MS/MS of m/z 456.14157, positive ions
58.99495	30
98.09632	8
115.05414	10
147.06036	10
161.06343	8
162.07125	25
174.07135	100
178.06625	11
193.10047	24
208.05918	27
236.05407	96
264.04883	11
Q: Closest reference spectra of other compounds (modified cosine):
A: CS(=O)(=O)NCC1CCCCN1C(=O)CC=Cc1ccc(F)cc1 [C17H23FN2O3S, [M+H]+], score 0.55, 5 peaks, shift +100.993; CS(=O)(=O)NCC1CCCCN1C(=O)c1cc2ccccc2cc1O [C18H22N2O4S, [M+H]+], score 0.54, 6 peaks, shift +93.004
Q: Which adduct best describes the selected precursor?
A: [M+H]+
Q: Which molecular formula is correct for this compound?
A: C20H26FN3O4S2
Q: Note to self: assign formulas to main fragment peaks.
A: 236.05407 C12H11FNOS+, 174.07135 C11H9FN+, 58.99495 C2H3S+
Q: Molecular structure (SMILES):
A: CS(=O)(=O)NCC1CCCCN1C(=O)C1CSC2(c3ccc(F)cc3)CCC(=O)N12
Q: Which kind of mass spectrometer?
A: Orbitrap ID-X, MSn scans merged into one pseudo-MS2
Q: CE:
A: merged NCE 20/30/40/60
